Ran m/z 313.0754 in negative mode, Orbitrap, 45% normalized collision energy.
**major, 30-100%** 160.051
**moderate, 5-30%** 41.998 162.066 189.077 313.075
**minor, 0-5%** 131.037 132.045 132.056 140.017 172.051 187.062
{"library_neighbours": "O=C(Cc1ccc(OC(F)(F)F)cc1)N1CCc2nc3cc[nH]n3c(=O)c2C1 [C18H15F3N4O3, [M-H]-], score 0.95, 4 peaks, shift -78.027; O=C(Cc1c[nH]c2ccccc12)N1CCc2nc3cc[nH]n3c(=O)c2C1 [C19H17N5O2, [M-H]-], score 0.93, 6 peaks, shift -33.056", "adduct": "[M-H]-", "candidate_formulas": "C8H17ClFN6O2P (+1.1 ppm), C15H14N4O2S (-3.4 ppm), C11H16F2O8 (+4.3 ppm); 31 CHNOPSFCl formulas within 5 ppm", "formula": "C15H14N4O2S", "fragments": "189.077 C9H9N4O-, 160.051 C8H6N3O-, 41.998 CNO-", "diagnostic_ions": "41.998 = cyanate", "smiles": "O=C(Cc1cccs1)N1CCc2nc3cc[nH]n3c(=O)c2C1"}
